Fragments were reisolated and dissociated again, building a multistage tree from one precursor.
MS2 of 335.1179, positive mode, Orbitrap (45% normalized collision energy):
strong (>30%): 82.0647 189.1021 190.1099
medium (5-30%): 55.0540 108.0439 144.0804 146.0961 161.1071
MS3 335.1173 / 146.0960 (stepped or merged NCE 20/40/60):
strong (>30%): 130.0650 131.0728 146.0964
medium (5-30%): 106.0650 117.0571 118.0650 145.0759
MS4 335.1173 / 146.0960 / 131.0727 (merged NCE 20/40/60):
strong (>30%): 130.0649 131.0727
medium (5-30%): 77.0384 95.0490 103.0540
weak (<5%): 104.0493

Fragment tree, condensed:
C15H19N4O3S+, minus C5H7N3O3S gives C10H12N+, minus CH3 gives C9H9N+
Question: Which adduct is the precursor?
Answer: [M+H]+
Question: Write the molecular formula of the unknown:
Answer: C15H18N4O3S
Question: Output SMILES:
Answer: Cn1cc(S(=O)(=O)Nc2ccc(N3CCCCC3=O)cc2)cn1
